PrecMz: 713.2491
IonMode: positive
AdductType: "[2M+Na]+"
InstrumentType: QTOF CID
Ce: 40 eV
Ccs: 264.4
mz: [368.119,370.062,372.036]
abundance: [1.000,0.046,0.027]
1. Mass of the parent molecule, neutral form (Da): 345.1300
2. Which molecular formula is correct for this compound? C15H18F3N3O3
